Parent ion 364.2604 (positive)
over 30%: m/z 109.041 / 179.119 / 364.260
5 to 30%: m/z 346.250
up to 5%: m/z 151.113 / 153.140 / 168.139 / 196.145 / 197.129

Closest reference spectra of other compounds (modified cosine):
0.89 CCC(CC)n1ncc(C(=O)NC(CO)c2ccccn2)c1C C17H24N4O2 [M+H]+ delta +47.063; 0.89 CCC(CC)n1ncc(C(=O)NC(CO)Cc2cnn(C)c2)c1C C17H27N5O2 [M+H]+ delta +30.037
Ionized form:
[M+H]+
State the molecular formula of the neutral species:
C20H33N3O3
Neutral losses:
H2O (water) to 346.250
Does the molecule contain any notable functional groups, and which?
amide; alcohol; pyrazole
Can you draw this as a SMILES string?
Cc1c(C(=O)NCC2CCC3(CCOCC3)C2O)cnn1CCC(C)C
Identify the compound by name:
N-({1-hydroxy-8-oxaspiro[4.5]decan-2-yl}methyl)-5-methyl-1-(3-methylbutyl)-1H-pyrazole-4-carboxamide
MS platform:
Bruker timsTOF Pro 2
Which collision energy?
20/40/60 eV combined
Collision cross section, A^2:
199.6
